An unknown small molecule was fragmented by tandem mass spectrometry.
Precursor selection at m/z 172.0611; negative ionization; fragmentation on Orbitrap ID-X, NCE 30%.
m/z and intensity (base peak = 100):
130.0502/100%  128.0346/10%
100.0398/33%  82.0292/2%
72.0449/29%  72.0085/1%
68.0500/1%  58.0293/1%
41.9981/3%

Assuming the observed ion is [M-H]-, M is 172.0611 + 1.0073 = 173.0684 Da.
Only C7H11NO4 fits within 5 ppm (-2.5 ppm, RDBE 3).
Identify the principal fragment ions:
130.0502 C5H8NO3-, loss of ketene (C2H2O)
128.0346 C5H6NO3-, loss of C2H4O
100.0398 C4H6NO2-, loss of C3H4O2
72.0449 C3H6NO-, loss of C4H4O3
41.9981 CNO-, loss of C6H10O3; cyanate
Rough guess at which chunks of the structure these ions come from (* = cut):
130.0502 *N1CC(O)CC1C(=O)O
128.0346 *N1CC(O)CC1C(=O)O
100.0398 *C(O)CN(*)C(C)=O
72.0449 *CN(*)C(C)=O
What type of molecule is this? Carboxylic acids and derivatives / Amino acids, peptides, and analogues
Pretty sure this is CC(=O)N1CC(O)CC1C(=O)O - formula checks out as C7H11NO4.
